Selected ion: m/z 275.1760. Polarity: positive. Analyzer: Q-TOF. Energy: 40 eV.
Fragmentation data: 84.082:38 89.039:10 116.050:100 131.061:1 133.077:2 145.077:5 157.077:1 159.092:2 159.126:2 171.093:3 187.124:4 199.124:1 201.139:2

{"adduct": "[M+H]+", "formula": "C16H22N2O2", "smiles": "COCC1CN(Cc2ccccc2C#N)CC(C)(C)O1"}
